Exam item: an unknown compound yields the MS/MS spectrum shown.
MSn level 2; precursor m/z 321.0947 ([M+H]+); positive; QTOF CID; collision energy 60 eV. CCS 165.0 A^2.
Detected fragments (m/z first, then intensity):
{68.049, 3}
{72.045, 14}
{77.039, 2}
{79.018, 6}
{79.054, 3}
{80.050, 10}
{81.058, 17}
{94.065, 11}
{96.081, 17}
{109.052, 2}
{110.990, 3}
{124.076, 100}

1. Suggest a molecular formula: C12H20N2O4S2
2. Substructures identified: amide; sulfonamide; thioether; furan
3. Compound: 2-({[5-(dimethylsulfamoyl)furan-2-yl]methyl}sulfanyl)-N-propylacetamide
4. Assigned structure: CCCNC(=O)CSCc1ccc(S(=O)(=O)N(C)C)o1
